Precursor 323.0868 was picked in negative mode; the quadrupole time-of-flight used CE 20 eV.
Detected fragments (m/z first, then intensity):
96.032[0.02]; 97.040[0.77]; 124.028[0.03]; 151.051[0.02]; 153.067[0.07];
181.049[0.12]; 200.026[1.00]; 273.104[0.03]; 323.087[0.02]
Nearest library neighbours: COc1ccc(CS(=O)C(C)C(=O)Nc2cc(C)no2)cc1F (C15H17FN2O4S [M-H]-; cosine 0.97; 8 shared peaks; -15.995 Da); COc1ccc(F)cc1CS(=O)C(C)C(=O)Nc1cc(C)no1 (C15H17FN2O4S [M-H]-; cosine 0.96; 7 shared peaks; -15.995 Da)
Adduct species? [M-H]-
Which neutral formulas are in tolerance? C15H17FN2O3S (-1.0 ppm), C8H20ClF2N4O3P (+3.4 ppm), C15H12N6O3 (-9.3 ppm), C18H13FN2O3 (+9.4 ppm); 74 CHNOPSFCl formulas within 10 ppm
MolecularFormula: C15H17FN2O3S
Precursor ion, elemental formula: C15H16FN2O3S-
How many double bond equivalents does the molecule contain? 8
Substructures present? amide, benzene ring, aryl fluoride
2D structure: Cc1cc(NC(=O)C(C)S(=O)Cc2ccc(C)c(F)c2)on1
